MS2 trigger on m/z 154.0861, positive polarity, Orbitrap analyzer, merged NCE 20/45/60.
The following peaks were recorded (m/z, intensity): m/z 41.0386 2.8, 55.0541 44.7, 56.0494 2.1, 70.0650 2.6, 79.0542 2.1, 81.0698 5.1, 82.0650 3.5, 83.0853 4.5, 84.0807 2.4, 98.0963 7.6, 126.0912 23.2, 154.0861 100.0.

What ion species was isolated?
[M+H-H2O]+
Fragment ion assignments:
126.0912 C7H12NO+, 98.0963 C6H12N+, 83.0853 C6H11+, 81.0698 C6H9+, 55.0541 C4H7+
Precursor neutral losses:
CO (carbon monoxide) to 126.0912
What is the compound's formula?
C8H13NO3
Ring/double-bond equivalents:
3
Substructures:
carboxylic acid, lactam
Translate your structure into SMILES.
O=C(O)CC1CCCCNC1=O
Compound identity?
2-(2-oxoazepan-3-yl)acetic acid
